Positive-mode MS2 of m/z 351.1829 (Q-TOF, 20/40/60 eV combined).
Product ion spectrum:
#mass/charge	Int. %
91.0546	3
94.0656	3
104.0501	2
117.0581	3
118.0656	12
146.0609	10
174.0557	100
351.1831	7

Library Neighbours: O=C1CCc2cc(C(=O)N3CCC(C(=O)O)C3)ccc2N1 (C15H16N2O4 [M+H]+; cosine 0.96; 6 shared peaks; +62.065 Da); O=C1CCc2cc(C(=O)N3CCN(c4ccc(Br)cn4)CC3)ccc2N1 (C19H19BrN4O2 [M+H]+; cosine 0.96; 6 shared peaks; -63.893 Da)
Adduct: [M+H]+
Formula: C20H22N4O2
Fragments: 174.0557 C10H8NO2+, 146.0609 C9H8NO+, 118.0656 C8H8N+, 117.0581 C8H7N+, 91.0546 C7H7+
Diagnostic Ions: 91.0546 = benzyl/tropylium
Smiles: O=C1CCc2cc(C(=O)N3CCN(Cc4cccnc4)CC3)ccc2N1
